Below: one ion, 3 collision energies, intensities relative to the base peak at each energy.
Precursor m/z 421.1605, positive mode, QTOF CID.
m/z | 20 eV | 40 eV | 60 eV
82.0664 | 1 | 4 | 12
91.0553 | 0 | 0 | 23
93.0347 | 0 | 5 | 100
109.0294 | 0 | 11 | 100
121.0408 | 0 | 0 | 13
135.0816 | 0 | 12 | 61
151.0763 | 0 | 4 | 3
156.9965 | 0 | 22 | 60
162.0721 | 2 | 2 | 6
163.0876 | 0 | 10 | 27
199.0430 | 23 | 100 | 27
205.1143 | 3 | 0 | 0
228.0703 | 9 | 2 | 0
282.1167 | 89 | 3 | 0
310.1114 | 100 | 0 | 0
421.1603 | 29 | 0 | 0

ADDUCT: [M+H]+
FRAGMENTS: 310.1114 C15H20NO4S+, 82.0664 C5H8N+
FORMULA: C21H25FN2O4S
SMILES: CCCOc1ccc(S(=O)(=O)N2CCC(C(=O)Nc3ccc(F)cc3)CC2)cc1
NAME: N-(4-fluorophenyl)-1-(4-propoxybenzenesulfonyl)piperidine-4-carboxamide
